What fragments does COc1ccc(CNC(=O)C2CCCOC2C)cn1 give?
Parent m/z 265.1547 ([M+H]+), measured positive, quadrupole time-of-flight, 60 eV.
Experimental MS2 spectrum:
medium (5-30%)	67.055 78.034 93.057 105.045 110.060 137.070 165.066
strong (30-100%)	80.050 94.065 108.044 122.060 123.056
